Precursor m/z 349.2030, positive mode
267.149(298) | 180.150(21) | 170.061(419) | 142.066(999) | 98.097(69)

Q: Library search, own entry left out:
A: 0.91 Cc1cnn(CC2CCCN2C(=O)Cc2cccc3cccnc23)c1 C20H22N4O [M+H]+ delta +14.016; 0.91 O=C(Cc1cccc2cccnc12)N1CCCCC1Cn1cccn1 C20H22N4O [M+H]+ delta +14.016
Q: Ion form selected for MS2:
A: [M+H]+
Q: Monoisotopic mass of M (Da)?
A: 348.1950
Q: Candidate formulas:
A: C13H26ClFN8 (+1.2 ppm), C21H24N4O (+2.0 ppm), C19H29N2O2P (-2.7 ppm), C12H27F3N4O4 (-7.8 ppm); 34 CHNOPSFCl formulas within 10 ppm
Q: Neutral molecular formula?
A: C21H24N4O
Q: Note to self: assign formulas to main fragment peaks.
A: 267.149 C17H19N2O+, 170.061 C11H8NO+, 142.066 C10H8N+, 98.097 C6H12N+
Q: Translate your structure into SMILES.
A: Cc1cnn(CC2CCCCN2C(=O)Cc2cccc3cccnc23)c1
Q: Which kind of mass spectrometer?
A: Bruker timsTOF Pro 2
Q: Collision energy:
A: 40 eV
Q: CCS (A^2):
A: 180.0
